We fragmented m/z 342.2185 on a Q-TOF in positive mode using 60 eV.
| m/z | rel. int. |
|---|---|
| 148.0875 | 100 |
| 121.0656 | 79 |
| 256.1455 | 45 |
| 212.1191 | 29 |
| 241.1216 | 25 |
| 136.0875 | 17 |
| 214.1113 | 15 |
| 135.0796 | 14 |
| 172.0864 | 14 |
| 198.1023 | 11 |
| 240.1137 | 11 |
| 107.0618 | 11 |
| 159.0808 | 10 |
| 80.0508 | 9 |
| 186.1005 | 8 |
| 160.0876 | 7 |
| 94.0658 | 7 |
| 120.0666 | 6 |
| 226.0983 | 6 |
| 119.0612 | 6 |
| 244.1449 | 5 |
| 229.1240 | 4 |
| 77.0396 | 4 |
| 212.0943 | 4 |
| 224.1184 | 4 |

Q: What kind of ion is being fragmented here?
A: [M+H]+
Q: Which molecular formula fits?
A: C20H27N3O2
Q: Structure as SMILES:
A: COc1ccc(Cc2c(C)nc(NCCC3(O)CCC3)nc2C)cc1
